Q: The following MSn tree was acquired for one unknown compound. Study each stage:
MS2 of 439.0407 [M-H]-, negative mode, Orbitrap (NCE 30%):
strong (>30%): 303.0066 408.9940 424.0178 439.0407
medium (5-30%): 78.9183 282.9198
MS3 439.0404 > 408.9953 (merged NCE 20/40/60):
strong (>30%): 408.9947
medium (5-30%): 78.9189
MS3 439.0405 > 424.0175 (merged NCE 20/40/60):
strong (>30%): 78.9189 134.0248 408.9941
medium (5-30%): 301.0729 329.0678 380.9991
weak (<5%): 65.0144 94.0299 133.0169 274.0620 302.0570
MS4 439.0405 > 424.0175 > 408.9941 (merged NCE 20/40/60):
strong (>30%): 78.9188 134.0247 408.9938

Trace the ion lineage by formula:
C20H16BrN4O3- -(C2H6)-> C18H10BrN4O3-
C20H16BrN4O3- -(CH3)-> C19H13BrN4O3- -(CH3)-> C18H10BrN4O3-
FORMULA	C20H17BrN4O3
SMILES	COc1ccc(Nc2c(-c3ccccc3O)nc3cnc(Br)cn23)cc1OC
NAME	2-{6-bromo-3-[(3,4-dimethoxyphenyl)amino]imidazo[1,2-a]pyrazin-2-yl}phenol
